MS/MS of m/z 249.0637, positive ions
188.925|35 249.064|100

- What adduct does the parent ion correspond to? [M+Na]+
- Neutral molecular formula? C13H10N2O2
- MS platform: Orbitrap ID-X
- Energy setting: 20% (normalized)
